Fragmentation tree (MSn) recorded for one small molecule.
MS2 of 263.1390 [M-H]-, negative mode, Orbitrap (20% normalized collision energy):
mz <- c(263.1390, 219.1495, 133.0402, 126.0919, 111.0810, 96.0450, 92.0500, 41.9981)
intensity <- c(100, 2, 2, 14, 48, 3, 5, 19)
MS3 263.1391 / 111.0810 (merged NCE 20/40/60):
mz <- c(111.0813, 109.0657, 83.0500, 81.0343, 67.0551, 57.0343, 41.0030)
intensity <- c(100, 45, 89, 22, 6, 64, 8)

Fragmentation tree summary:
C14H19N2O3-, minus C7H8N2O2 gives C7H11O-
1. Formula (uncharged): C14H20N2O3
2. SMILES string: C(CCCC(=O)Nc1ccccc1)CCC(=O)NO
3. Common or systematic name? Vorinostat
4. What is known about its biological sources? Humicola fuscoatra
